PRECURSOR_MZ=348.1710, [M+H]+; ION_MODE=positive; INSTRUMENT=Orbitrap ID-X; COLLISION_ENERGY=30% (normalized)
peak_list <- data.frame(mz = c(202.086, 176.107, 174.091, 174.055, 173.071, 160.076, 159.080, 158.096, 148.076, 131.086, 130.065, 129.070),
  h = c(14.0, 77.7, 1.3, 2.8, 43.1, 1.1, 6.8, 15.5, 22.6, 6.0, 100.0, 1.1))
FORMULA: C21H21N3O2
RDBE: 13
SMILES: O=C(NCc1cccc2cc[nH]c12)N1CCC2(C1)OCc1ccccc12
